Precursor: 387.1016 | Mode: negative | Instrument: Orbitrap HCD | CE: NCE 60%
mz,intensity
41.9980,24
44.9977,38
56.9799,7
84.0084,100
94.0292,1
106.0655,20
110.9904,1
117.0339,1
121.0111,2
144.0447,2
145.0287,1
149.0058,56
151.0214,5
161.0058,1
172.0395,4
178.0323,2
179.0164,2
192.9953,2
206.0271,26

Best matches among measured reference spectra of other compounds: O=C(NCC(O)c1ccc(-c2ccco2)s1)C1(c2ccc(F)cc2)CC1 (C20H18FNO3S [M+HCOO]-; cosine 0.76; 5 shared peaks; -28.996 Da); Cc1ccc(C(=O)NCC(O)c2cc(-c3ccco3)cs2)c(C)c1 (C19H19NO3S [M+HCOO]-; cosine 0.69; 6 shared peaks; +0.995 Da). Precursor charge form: [M+HCOO]-. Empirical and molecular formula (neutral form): C18H18N2O3S. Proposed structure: c1coc(-c2ccc(C(O)CNC(=O)Nc3ccccc3C)s2)c1.
